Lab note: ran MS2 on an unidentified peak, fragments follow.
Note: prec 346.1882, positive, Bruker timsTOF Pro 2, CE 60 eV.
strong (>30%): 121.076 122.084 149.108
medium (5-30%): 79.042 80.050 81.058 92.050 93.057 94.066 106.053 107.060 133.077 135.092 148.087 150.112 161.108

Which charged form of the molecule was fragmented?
[M+H]+
Exact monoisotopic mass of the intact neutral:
345.1801
The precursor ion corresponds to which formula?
C17H24N5O3+
Label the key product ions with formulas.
149.108 C9H13N2+, 122.084 C7H10N2+, 121.076 C7H9N2+, 106.053 C6H6N2+, 79.042 C5H5N+
Q: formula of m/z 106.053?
C6H6N2+
From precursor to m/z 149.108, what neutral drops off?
C8H11N3O3
Identify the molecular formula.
C17H23N5O3
RDB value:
9
Can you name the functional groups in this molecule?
amide; aniline nitrogen; pyridine; pyrazole
SMILES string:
CCn1cc(OC2COCC2NC(=O)c2cc(N(C)C)ccn2)cn1
